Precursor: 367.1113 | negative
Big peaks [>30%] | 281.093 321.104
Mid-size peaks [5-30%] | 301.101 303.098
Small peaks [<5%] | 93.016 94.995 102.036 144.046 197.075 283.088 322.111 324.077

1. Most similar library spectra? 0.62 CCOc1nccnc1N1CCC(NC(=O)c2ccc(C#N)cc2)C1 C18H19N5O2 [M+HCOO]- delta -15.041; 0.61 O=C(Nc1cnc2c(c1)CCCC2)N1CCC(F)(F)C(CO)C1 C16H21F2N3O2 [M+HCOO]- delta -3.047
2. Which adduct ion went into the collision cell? [M+HCOO]-
3. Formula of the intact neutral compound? C16H16F2N2O3
4. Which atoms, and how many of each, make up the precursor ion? C17H17F2N2O5-
5. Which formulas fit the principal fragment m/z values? 321.104 C16H15F2N2O3-; 283.088 C16H12FN2O2-; 281.093 C16H13N2O3-; 102.036 C4H5FNO-; 93.016 C3H3F2O-
6. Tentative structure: O=C(CCc1ncc(-c2ccccc2)o1)N1CC(O)(C(F)F)C1
7. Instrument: Bruker timsTOF Pro 2
8. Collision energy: 20 eV
9. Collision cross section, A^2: 183.2
